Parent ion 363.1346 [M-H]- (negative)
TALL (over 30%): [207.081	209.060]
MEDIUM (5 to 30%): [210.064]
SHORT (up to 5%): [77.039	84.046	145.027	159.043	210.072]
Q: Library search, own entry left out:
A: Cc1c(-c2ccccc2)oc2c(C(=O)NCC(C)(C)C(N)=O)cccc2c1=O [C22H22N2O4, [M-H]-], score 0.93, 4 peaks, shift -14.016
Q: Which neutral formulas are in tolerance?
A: C11H18F2N8O4 (-0.1 ppm), C21H20N2O4 (-1.2 ppm), C19H17FN6O (-8.0 ppm); 95 CHNOPSFCl formulas within 10 ppm
Q: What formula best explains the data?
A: C21H20N2O4
Q: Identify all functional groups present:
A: amide, benzene ring
Q: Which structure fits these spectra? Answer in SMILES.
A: O=C(N)CCCNC(=O)c1cccc2c(=O)c(C)c(-c3ccccc3)oc12
Q: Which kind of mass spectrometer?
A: Bruker timsTOF Pro 2
Q: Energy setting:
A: 60 eV
Q: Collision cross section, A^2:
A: 187.9
